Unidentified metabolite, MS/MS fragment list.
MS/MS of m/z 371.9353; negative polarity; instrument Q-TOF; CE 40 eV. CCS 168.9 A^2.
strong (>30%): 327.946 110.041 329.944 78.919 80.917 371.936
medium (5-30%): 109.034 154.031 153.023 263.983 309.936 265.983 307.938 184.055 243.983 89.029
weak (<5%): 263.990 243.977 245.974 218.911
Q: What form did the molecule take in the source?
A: [M-H]-
Q: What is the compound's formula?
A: C13H9BrFNO4S
Q: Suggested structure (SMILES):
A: O=C(O)c1ccc(NS(=O)(=O)c2cccc(Br)c2)cc1F
Q: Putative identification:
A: 4-(3-bromobenzenesulfonamido)-2-fluorobenzoic acid
